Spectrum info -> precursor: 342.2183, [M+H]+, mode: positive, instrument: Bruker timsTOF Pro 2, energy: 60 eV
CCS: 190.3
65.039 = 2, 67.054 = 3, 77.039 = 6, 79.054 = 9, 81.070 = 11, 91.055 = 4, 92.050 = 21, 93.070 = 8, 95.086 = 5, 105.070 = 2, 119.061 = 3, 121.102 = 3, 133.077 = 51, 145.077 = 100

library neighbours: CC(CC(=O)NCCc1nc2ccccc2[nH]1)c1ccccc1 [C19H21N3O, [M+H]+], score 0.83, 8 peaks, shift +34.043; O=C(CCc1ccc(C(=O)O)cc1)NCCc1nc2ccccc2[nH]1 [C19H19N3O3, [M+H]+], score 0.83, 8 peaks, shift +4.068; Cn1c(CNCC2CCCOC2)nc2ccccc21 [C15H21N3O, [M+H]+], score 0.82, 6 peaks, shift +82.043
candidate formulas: C20H27N3O2 (+2.0 ppm), C18H32NO3P (-2.8 ppm), C14H29F2N3O4 (-4.7 ppm), C18H26F3N3 (+9.2 ppm), C10H31N9S2 (-9.8 ppm); 30 CHNOPSFCl formulas within 10 ppm
formula: C20H27N3O2
precursor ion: C20H28N3O2+
groups: amide; benzene ring; imidazole
smiles: CN(CCc1nc2ccccc2[nH]1)C(=O)C1CCOC2(CCCC2)C1
